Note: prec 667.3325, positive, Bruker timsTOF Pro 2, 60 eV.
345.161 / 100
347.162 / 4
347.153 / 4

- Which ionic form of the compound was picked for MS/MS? [2M+Na]+
- Exact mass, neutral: 322.1715
- What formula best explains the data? C17H26N2O2S
- Fragmentation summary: 345.161 C17H26N2NaO2S+
